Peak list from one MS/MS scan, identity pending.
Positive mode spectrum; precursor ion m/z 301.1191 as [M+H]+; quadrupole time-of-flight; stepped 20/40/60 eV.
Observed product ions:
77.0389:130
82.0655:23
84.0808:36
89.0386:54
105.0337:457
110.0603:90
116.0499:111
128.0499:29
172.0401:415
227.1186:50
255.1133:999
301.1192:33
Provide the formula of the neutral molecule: C16H16N2O4. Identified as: 1-(5-phenyl-1,2-oxazole-3-carbonyl)piperidine-2-carboxylic acid. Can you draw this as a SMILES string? O=C(O)C1CCCCN1C(=O)c1cc(-c2ccccc2)on1.
